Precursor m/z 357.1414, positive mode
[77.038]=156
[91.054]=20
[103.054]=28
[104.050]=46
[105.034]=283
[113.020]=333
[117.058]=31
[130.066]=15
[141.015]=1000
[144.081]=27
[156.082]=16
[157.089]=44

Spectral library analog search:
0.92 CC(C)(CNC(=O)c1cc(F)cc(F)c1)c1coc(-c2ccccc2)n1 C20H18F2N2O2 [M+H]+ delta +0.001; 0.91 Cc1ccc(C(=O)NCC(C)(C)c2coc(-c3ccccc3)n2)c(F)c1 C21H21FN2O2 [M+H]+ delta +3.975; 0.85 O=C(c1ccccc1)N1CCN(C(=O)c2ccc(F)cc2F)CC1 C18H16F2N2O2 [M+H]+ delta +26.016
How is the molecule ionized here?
[M+H]+
What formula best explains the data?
C20H18F2N2O2
Neutral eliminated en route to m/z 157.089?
C9H8F2NO2
Do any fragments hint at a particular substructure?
105.034 = benzoyl, 77.038 = phenyl
Q: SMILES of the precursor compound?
CC(C)(CNC(=O)c1ccc(F)cc1F)c1coc(-c2ccccc2)n1
Which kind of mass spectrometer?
Bruker timsTOF Pro 2
CE:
60 eV
Collision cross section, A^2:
180.2
